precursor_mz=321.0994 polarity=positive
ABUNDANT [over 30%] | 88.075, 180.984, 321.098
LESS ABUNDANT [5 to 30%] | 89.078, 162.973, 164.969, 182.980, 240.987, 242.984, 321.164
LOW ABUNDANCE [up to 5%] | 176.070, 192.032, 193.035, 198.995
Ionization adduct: [M+NH4]+. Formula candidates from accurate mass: C16H14ClNO3 (-2.1 ppm), C9H10F5N3O3 (+4.4 ppm), C9H19ClFN3OS2 (+4.5 ppm); 27 CHNOPSFCl formulas within 5 ppm. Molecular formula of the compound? C16H14ClNO3. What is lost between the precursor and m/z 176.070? C6H8ClNO. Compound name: 3-[2-(2-chlorophenoxy)ethyl]-5-methyl-1,3-benzoxazol-2(3H)-one. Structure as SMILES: Cc1ccc2oc(=O)n(CCOc3ccccc3Cl)c2c1. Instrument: Orbitrap ID-X. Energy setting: NCE 20%.
